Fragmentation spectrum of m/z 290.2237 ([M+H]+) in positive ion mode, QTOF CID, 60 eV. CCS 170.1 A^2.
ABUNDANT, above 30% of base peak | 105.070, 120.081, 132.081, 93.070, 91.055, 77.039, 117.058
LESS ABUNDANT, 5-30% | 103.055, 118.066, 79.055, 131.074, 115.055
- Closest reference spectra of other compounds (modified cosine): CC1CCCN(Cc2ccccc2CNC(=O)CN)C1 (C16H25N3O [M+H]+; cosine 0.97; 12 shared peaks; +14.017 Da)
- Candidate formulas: C14H28FN3O2 (-0.5 ppm), C16H32ClNO (-2.8 ppm), C17H27N3O (+3.5 ppm), C10H24FN9 (+8.8 ppm); 6 CHNOPSFCl formulas within 10 ppm
- Neutral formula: C17H27N3O
- Which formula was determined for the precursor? C17H28N3O+
- Annotate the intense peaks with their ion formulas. 132.081 C9H10N+; 120.081 C8H10N+; 105.070 C8H9+; 93.070 C7H9+; 91.055 C7H7+
- Which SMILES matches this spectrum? CC1CC(C)CN(Cc2ccccc2CNC(=O)CN)C1
